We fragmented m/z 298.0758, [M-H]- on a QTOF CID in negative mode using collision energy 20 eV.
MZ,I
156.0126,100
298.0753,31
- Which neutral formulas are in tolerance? C13H17NO5S (+1.1 ppm), C14H19ClNO2P (-3.7 ppm), C9H17NO10 (-7.3 ppm), C13H18ClN3OS (-9.5 ppm), C17H17NS2 (+9.5 ppm); 39 CHNOPSFCl formulas within 10 ppm
- Determine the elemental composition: C13H17NO5S
- Top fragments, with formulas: 156.0126 C6H6NO2S-
- What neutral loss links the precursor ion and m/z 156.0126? C7H10O3
- Can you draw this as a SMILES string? O=C(O)C1(CNS(=O)(=O)c2ccccc2)CCOCC1
